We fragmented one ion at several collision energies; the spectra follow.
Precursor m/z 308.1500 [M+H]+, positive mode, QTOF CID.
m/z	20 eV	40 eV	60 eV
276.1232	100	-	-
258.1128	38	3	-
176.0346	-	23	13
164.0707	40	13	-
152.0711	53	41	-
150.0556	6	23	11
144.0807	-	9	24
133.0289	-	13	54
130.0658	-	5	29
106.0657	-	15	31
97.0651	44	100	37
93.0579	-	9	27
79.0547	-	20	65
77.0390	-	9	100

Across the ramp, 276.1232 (C15H18NO4+) is the base peak at the low end and 77.0390 (C6H5+) at the high end.
- Annotate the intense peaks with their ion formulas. 276.1232 C15H18NO4+; 258.1128 C15H16NO3+; 176.0346 C9H6NO3+; 164.0707 C9H10NO2+; 152.0711 C8H10NO2+; 150.0556 C8H8NO2+; 144.0807 C10H10N+; 133.0289 C8H5O2+
- What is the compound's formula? C16H21NO5
- Suggested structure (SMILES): COCc1cc(NC(=O)C2CCOC(C)C2)cc(C(=O)O)c1
